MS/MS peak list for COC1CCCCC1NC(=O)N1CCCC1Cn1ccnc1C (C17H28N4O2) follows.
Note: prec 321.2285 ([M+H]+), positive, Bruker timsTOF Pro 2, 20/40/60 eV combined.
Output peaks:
+++ [30-100%]: [239.177 [C13H23N2O2+], 321.230 [C17H29N4O2+]]
++ [5-30%]: [81.071 [C6H9+], 84.082 [C5H10N+], 127.087 [C6H11N2O+], 207.150 [C12H19N2O+]]
+ [0-5%]: [79.055 [C6H7+], 139.088 [C7H11N2O+]]
